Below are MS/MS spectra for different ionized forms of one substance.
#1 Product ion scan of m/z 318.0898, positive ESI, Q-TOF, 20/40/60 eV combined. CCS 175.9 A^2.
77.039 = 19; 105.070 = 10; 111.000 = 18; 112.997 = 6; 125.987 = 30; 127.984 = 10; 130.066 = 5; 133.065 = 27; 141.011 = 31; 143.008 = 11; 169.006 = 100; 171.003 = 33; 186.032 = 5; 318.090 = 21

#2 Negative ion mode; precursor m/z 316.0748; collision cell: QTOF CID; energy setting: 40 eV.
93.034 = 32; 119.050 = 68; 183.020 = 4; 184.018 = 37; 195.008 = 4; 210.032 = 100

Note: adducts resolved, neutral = 317.0825 from 318.0898 as [M+H]+, 317.0821 from 316.0748 as [M-H]-.
1. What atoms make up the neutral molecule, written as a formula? C17H16ClNO3
2. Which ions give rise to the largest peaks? from the [M+H]+ precursor, 169.006 C8H6ClO2+, 141.011 C7H6ClO+, 133.065 C9H9O+, 125.987 C6H3ClO+, 77.039 C6H5+
3. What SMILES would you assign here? COc1cc(Cl)cc(C(=O)NCC2Cc3ccccc3O2)c1
